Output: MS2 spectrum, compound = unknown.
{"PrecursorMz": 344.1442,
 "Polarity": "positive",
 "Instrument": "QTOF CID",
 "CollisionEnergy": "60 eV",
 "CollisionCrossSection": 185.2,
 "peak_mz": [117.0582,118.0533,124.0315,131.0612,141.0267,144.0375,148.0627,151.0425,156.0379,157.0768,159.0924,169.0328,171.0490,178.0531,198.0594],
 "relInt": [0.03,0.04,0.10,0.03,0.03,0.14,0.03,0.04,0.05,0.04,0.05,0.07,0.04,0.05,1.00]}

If [M+H]+ is correct, the neutral compound is 344.1442 - 1.0073 = 343.1369 Da.
Formula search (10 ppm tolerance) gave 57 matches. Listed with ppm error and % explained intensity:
C13H16F3N7O +0.2 ppm, 100%
C15H20ClF2N5 -1.8 ppm, 100%
C16H15F2N7 +3.6 ppm, 100%
Tied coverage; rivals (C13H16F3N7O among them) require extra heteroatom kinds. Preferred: C16H15F2N7, +3.6 ppm, RDBE 12.
Main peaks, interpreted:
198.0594 C7H6F2N5+, loss of C9H10N2
178.0531 C7H5FN5+, loss of C9H11FN2
169.0328 C6H3F2N4+, loss of C10H13N3
159.0924 C10H11N2+, loss of C6H5F2N5
151.0425 C6H4FN4+, loss of C10H12FN3
Substructures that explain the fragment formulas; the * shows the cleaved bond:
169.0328 *c1cc(C(F)F)nc2ncnn12
159.0924 *CC(C*)c1ncc(C2CC2)cn1
It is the C16H15F2N7 compound drawn as FC(F)c1cc(N2CC(c3ncc(C4CC4)cn3)C2)n2ncnc2n1.
